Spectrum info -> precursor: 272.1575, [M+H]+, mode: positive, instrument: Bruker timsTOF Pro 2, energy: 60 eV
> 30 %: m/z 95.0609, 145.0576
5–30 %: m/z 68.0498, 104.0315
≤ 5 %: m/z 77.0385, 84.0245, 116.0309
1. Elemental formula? C13H19F2N3O
2. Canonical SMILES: Cn1cc(CNC2CC3OCCCC23)c(C(F)F)n1
3. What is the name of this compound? N-{[3-(difluoromethyl)-1-methyl-1H-pyrazol-4-yl]methyl}-2-oxabicyclo[4.2.0]octan-7-amine
